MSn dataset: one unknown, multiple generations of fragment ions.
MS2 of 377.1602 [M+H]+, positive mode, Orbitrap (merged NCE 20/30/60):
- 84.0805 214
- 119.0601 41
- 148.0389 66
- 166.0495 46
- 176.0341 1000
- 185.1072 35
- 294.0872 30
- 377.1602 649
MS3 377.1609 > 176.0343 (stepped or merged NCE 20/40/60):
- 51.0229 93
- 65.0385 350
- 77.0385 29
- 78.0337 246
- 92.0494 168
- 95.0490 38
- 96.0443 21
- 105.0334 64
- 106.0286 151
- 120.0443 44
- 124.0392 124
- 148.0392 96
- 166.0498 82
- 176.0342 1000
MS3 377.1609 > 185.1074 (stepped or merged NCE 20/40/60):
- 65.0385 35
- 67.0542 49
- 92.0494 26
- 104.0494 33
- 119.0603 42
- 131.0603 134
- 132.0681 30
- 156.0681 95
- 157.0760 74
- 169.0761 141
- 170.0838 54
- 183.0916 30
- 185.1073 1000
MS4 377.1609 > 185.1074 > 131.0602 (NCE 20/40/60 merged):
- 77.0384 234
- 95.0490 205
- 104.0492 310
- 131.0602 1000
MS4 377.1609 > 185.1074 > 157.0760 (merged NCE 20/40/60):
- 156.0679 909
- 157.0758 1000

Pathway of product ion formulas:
C21H21N4O3+ -(C12H15N3)-> C9H6NO3+
C21H21N4O3+ -(C9H8N2O3)-> C12H13N2+ -(C4H6)-> C8H7N2+
C21H21N4O3+ -(C9H8N2O3)-> C12H13N2+ -(C2H4)-> C10H9N2+
Deduce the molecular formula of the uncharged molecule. C21H20N4O3. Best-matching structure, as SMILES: O=C1COc2ccc(C(=O)N3CCCCC3c3nc4ccccc4[nH]3)cc2N1.
